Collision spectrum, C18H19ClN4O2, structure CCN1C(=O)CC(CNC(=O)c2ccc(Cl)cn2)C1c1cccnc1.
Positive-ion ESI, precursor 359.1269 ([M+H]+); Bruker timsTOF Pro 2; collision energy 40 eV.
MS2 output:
111.9955 63 C5H3ClN+
117.0580 6 C8H7N+
118.0657 18 C8H8N+
119.0736 8 C8H9N+
120.0810 8 C8H10N+
130.0658 18 C9H8N+
132.0816 26 C9H10N+
139.9903 98 C6H3ClNO+
146.0606 18 C9H8NO+
158.0608 10 C10H8NO+
169.0171 38 C7H6ClN2O+
191.1188 100 C11H15N2O+
CCS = 190.2
